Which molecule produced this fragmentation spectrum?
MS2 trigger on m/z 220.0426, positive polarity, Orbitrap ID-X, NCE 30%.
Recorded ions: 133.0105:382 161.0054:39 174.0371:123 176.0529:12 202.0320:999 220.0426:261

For [M+H]+ the neutral molecule weighs 220.0426 - 1.0073 = 219.0353.
Mass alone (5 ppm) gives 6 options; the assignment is C11H9NO2S, error -0.3 ppm, RDBE 8.
Can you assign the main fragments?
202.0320 C11H8NOS+, loss of water (H2O)
174.0371 C10H8NS+, loss of formic acid (or H2O + CO) (CH2O2)
Each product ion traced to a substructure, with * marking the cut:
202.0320 *C(=O)c1sc(C)nc1-c1ccccc1
174.0371 *c1sc(C)nc1-c1ccccc1
The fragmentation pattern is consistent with Cc1nc(-c2ccccc2)c(C(=O)O)s1, formula C11H9NO2S.
